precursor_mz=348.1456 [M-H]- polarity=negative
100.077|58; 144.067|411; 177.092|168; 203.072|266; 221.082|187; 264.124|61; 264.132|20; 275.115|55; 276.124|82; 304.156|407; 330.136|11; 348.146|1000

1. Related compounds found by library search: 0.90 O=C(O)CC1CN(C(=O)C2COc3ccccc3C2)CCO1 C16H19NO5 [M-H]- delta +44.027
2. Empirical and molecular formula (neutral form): C18H23NO6
3. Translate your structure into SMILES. CCOc1cccc2c1OCC(C(=O)N1CCOC(CC(=O)O)C1)C2
4. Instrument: Bruker timsTOF Pro 2
5. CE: 20 eV
6. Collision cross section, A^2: 186.6
